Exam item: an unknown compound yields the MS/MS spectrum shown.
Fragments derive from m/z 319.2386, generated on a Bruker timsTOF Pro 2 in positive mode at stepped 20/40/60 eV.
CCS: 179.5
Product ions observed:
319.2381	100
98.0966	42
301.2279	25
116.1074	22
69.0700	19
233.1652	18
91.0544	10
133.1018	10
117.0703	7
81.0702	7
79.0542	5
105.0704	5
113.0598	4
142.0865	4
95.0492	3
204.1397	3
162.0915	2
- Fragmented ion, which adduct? [M+H]+
- Determine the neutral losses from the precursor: H2O (water) to 301.2279
- Deduce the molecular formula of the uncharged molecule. C19H30N2O2
- Connectivity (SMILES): CC(C)c1ccc(CCCNC(=O)N2CC(C(C)(C)O)C2)cc1
